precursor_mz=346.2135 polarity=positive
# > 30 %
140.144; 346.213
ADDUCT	[M+H]+
CANDIDATE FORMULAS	C10H29FN7O3P (+2.5 ppm), C19H27N3O3 (+2.8 ppm), C17H29F2N3S (+3.5 ppm), C16H29ClFN5 (-9.6 ppm); 27 CHNOPSFCl formulas within 10 ppm
FORMULA	C19H27N3O3
RDBE	8
NAME	3-methyl-N-(2-methyl-3-oxo-3,4-dihydro-2H-1,4-benzoxazin-6-yl)-2-(piperidin-1-yl)butanamide
SMILES	C1(=O)Nc2cc(NC(=O)C(C(C)C)N3CCCCC3)ccc2OC1C
INSTRUMENT	Bruker timsTOF Pro 2
COLLISION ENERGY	20 eV
CCS	193.2
